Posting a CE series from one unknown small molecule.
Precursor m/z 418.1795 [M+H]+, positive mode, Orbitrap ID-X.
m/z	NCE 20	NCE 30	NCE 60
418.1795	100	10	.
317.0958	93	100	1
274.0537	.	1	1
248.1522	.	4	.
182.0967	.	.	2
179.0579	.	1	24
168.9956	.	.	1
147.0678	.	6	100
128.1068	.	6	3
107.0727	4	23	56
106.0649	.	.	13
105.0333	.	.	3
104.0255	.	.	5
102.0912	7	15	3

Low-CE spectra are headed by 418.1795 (C21H28N3O4S+); high-CE spectra are headed by 147.0678 (C9H9NO+).
Which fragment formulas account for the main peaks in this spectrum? 317.0958 C16H17N2O3S+; 147.0678 C9H9NO+; 107.0727 C7H9N+; 106.0649 C7H8N+; 102.0912 C5H12NO+. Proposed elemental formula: C21H27N3O4S. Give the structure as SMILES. CC1CN(CCNC(=O)c2cccc(S(=O)(=O)N(C)c3ccccc3)c2)CCO1.
